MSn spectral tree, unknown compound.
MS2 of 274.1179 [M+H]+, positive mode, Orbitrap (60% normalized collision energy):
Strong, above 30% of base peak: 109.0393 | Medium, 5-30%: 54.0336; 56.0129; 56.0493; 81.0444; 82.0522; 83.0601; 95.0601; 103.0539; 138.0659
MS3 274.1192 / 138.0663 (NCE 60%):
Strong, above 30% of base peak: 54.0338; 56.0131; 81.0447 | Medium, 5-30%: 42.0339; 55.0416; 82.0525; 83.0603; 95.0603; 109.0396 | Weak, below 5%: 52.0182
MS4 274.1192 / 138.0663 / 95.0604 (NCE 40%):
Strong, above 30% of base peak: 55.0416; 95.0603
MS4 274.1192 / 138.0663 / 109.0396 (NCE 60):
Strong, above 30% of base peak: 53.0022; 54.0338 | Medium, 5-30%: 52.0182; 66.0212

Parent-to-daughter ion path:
C14H16N3O3+, minus C8H8O2 gives C6H8N3O+, minus CHNO gives C5H7N2+
C14H16N3O3+, minus C8H8O2 gives C6H8N3O+, minus CH3N gives C5H5N2O+
- Write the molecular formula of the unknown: C14H15N3O3
- Which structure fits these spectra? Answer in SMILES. Cn1nccc1C(=O)NCC(C(=O)O)c1ccccc1
- Common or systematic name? 3-[(1-methyl-1H-pyrazol-5-yl)formamido]-2-phenylpropanoic acid
